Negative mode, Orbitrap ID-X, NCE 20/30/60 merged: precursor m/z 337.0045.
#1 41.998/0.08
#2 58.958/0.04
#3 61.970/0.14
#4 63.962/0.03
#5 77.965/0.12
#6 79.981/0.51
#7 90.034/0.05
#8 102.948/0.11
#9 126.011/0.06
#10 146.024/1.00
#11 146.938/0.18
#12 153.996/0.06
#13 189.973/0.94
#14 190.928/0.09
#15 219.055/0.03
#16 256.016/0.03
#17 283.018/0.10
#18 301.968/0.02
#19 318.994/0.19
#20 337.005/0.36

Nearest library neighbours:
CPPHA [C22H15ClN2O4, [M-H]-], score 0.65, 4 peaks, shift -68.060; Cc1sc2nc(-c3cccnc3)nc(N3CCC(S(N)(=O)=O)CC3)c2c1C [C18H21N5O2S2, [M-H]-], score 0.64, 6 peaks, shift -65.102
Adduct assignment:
[M-H]-
Formula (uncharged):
C14H11ClN2O4S
Superclass/class:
Isoindolines
Structure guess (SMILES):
NS(=O)(=O)c1cc(C2(O)NC(=O)c3ccccc32)ccc1Cl
Compound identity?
chlorthalidone
